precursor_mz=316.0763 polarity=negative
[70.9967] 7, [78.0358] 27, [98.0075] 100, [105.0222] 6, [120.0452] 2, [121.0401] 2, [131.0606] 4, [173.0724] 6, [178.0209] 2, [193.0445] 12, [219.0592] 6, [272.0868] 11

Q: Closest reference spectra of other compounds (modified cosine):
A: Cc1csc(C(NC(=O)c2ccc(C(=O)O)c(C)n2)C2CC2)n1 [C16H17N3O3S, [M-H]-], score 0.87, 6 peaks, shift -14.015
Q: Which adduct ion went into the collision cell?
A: [M-H]-
Q: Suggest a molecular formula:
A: C15H15N3O3S
Q: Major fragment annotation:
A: 193.0445 C9H9N2OS-; 98.0075 C4H4NS-; 78.0358 C5H4N-
Q: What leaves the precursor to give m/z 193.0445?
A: C6H5NO2
Q: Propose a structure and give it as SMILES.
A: Cc1csc(C(NC(=O)c2cccc(C(=O)O)n2)C2CC2)n1
Q: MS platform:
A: Bruker timsTOF Pro 2
Q: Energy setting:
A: 40 eV
Q: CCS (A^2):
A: 184.7
